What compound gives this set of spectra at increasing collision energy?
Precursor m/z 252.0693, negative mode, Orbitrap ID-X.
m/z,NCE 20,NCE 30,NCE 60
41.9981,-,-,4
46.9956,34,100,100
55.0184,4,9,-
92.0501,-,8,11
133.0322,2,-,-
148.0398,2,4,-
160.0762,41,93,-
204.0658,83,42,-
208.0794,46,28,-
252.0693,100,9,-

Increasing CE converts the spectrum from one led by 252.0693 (C12H14NO3S-) to one led by 46.9956 (CH3S-).
Precursor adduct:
[M-H]-
Which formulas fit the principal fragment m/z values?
208.0794 C11H14NOS-; 204.0658 C11H10NO3-; 160.0762 C10H10NO-; 92.0501 C6H6N-; 46.9956 CH3S-
Top-ranked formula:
C12H15NO3S
Molecular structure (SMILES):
CC(CSC)C(=O)Nc1ccc(C(=O)O)cc1
